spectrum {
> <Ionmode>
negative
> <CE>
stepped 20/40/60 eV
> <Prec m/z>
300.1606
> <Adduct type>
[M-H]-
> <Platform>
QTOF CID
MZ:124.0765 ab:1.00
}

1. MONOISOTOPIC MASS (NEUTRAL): 301.1678
2. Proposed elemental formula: C18H23NO3
3. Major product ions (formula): 124.0765 C7H10NO-
4. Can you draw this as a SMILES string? CCC(CNC(=O)C1CC=CCC1)(C(=O)O)c1ccccc1
